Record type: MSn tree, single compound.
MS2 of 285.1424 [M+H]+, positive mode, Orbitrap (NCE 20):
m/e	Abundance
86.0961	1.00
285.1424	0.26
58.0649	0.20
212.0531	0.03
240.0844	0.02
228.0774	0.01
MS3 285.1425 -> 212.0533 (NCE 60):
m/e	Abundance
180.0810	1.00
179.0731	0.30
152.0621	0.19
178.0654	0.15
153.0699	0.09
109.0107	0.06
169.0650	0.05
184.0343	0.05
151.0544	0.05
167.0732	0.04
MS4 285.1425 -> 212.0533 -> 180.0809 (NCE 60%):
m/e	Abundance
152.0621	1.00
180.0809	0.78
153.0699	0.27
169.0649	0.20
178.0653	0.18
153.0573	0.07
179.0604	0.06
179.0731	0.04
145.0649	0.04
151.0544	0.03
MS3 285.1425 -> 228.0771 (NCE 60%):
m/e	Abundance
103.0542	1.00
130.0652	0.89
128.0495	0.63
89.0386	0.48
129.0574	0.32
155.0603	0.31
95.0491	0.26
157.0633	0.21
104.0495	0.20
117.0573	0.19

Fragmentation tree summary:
C17H21N2S+ -(C4H11N)-> C13H10NS+ -(S)-> C13H10N+
Q: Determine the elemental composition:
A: C17H20N2S
Q: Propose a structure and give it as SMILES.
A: CN(C)CCCN1c2ccccc2Sc2ccccc21
Q: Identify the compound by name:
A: promazine
